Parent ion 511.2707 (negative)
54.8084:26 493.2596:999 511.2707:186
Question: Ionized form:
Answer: [M-H]-
Question: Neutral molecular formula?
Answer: C30H40O7
Question: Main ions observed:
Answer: 493.2596 C30H37O6-
Question: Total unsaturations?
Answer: 11
Question: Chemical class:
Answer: Prenol lipids
Question: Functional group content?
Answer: carboxylic acid, ketone, alcohol, steroid-type tetracycle
Question: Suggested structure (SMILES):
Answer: O=C1CC2(C)C(C(C)=CC(=O)CC(C)C(=O)O)CC(=O)C2(C)C2=C1C1(C)CCC(=O)C(C)(C)C1CC2O
Question: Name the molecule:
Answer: Ganoderenic Acid D
Question: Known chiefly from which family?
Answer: Ganodermataceae
Question: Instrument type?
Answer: Orbitrap ID-X
Question: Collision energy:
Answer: NCE 15
